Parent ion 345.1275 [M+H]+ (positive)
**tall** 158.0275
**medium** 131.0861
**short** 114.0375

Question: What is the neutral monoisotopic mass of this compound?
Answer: 344.1195
Question: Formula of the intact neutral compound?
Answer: C18H20N2O3S
Question: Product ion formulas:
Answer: 158.0275 C6H8NO2S+, 131.0861 C10H11+, 114.0375 C5H8NS+
Question: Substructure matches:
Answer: ester; amide; benzene ring; thiazole
Question: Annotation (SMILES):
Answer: Cc1nc(C)c(C(=O)OCC(=O)NC2CCCc3ccccc32)s1
Question: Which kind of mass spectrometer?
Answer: Bruker timsTOF Pro 2
Question: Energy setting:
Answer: 40 eV
Question: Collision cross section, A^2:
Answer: 192.1
